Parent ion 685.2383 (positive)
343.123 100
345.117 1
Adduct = [2M+H]+
Formula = C17H18N4O2S
Instrument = Bruker timsTOF Pro 2
Collision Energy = 20 eV
Ccs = 250.0
